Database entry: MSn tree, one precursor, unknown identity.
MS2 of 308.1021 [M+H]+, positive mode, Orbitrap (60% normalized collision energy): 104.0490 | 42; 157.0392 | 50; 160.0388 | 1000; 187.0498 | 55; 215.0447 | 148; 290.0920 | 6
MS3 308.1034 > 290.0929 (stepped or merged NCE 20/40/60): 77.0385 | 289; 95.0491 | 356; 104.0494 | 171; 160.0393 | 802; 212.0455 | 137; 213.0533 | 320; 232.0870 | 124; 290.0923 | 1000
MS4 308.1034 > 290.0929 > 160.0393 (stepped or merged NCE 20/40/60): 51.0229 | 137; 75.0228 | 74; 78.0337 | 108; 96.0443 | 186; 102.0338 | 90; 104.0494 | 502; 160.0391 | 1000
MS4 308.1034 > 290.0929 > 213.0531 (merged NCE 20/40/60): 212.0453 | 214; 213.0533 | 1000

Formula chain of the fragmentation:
C17H14N3O3+ -(H2O)-> C17H12N3O2+ -(C6H5)-> C11H7N3O2+
FORMULA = C17H13N3O3
SMILES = Nc1nc2cc3c(cc2cc1C(=O)Nc1ccccc1)OCO3
